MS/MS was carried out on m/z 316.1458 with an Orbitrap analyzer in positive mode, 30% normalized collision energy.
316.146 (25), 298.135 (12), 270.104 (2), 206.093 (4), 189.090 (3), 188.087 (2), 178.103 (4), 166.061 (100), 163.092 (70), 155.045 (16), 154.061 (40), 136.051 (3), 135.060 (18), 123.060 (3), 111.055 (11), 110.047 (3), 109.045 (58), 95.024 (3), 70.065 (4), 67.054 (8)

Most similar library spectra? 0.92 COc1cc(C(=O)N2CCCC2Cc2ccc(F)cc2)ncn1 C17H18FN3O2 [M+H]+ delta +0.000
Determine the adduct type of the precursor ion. [M+H]+
How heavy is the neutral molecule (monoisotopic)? 315.1383
Which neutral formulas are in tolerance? C17H18FN3O2 (+0.7 ppm), C20H17N3O (+4.3 ppm), C15H23FNO3P (-4.6 ppm); 18 CHNOPSFCl formulas within 5 ppm
MolecularFormula: C17H18FN3O2
Determine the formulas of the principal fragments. 166.061 C7H8N3O2+, 163.092 C11H12F+, 154.061 C6H8N3O2+, 135.060 C9H8F+, 109.045 C7H6F+
Which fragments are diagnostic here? 109.045 = fluorobenzyl; 70.065 = pyrrolinium (proline/pyrrolidine immonium)
Assigned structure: COc1nccc(C(=O)N2CCCC2Cc2cccc(F)c2)n1
